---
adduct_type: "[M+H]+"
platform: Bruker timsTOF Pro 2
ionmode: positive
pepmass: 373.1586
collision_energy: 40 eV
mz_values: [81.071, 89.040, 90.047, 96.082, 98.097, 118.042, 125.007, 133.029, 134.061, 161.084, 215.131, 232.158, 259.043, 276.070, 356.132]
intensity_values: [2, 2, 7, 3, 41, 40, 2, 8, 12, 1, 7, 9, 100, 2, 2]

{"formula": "C20H24N2O3S", "precursor_ion": "C20H25N2O3S+", "fragments": "259.043 C14H11O3S+, 118.042 C8H6O+, 98.097 C6H12N+", "smiles": "CC1CC(NC(=O)c2cccc(CS(=O)(=O)c3ccccc3)c2)CCN1"}
